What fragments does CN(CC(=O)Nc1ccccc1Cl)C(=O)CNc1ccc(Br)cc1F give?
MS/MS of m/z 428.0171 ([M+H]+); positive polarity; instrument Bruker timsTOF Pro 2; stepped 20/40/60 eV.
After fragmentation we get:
72.0451 : 29 C3H6NO+ / 100.0393 : 37 C4H6NO2+ / 123.0454 : 8 / 123.0484 : 13 C7H6FN+ / 141.1155 : 17 / 199.0645 : 32 / 201.9653 : 100 C7H6BrFN+ / 272.9996 : 27 / 275.0035 : 10 / 300.9944 : 30 / 301.0022 : 44 / 301.0085 : 9
CCS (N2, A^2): 189.8
